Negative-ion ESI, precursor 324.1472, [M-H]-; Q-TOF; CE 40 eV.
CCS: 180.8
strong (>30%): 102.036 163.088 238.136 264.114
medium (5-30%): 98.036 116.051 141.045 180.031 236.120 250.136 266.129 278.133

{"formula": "C17H19N5O2", "smiles": "N#Cc1cccc(C(=O)NC2CCCCC2n2cc(CO)nn2)c1"}
